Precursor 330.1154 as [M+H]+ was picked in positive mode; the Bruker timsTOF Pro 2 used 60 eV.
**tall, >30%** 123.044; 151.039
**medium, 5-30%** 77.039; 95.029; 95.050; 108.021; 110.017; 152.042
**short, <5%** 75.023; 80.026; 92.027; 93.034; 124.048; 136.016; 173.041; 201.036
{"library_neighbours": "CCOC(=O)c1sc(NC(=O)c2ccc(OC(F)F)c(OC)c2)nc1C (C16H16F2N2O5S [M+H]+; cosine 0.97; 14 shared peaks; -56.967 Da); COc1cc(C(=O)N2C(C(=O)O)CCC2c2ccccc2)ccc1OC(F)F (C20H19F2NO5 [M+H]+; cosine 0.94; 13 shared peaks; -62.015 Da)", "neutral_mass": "329.1075", "formula": "C15H17F2NO5", "rdbe": "7", "name": "1-[4-(difluoromethoxy)-3-methoxybenzoyl]piperidine-4-carboxylic acid", "smiles": "O=C(c1ccc(OC(F)F)c(OC)c1)N1CCC(C(=O)O)CC1"}
